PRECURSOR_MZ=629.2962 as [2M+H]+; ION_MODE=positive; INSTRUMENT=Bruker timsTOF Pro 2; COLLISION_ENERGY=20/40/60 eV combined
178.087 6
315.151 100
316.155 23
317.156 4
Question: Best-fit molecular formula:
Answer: C15H20F2N2O3
Question: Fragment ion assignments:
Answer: 315.151 C15H21F2N2O3+
Question: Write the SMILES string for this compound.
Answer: CC(C)Cc1cc(C(=O)N2CC(F)(F)CC2CO)cc(O)n1
